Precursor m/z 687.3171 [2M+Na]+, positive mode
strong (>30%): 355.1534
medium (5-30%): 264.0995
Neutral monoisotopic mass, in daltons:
332.1637
Which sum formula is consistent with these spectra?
C20H20N4O
What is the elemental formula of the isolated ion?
C40H40N8NaO2+
Main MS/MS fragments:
355.1534 C20H20N4NaO+
Identify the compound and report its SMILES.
O=C(NC(Cc1ccccc1)c1ccccn1)c1cn2c(n1)CCC2
Instrument:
Bruker timsTOF Pro 2
Energy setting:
stepped 20/40/60 eV
CCS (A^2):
272.8
